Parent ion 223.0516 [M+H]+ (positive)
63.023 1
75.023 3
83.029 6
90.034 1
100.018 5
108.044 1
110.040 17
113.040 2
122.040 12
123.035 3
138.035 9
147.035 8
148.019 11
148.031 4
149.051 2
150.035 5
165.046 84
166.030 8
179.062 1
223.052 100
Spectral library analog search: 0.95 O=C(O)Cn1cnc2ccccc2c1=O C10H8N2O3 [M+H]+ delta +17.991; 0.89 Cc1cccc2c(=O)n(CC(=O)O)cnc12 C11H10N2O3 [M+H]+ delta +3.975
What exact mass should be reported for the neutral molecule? 222.0441
Candidate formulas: C10H7FN2O3 (+1.1 ppm), C12H11ClO2 (-2.0 ppm), C8H9F3N2S (+2.1 ppm), C7H11ClF4O (+3.9 ppm), C7H8F2N2O4 (-4.0 ppm); 11 CHNOPSFCl formulas within 5 ppm
Top-ranked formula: C10H7FN2O3
Fragmentation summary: 165.046 C8H6FN2O+, 148.019 C8H3FNO+, 147.035 C8H4FN2+
Which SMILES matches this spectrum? O=C(O)Cn1cnc2ccc(F)cc2c1=O
Title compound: 2-(6-fluoro-4-oxo-3,4-dihydroquinazolin-3-yl)acetic acid
Which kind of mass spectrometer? Orbitrap ID-X, MSn scans merged into one pseudo-MS2
Which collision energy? stepped or merged NCE 20/40/45/60
